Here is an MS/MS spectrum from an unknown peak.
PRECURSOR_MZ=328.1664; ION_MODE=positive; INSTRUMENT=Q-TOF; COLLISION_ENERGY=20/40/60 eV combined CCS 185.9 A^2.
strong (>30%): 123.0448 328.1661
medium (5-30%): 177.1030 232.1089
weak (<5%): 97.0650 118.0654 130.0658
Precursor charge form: [M+H]+
What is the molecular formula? C18H21N3O3
Best-matching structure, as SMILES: Cc1cc(C)c(C(=O)NCC2CC(=O)N(C)C2c2cccnc2)o1
